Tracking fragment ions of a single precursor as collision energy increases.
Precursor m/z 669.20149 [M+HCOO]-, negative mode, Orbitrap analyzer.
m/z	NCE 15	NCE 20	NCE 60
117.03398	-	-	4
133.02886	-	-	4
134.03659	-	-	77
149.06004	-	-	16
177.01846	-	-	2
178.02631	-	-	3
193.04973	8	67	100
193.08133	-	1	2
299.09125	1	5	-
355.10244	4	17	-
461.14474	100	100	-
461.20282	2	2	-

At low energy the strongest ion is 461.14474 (C23H25O10-), but at high energy 193.04973 (C10H9O4-) outgrows it.
{"fragments": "461.14474 C23H25O10-, 355.10244 C16H19O9-, 193.04973 C10H9O4-, 149.06004 C9H9O2-, 134.03659 C8H6O2-", "formula": "C29H36O15", "smiles": "COc1cc(C=CC(=O)OCc2ccc(OC3OC(CO)C(O)C(O)C3O)cc2)ccc1OC1OC(CO)C(O)C(O)C1O", "name": "Bletilloside A"}
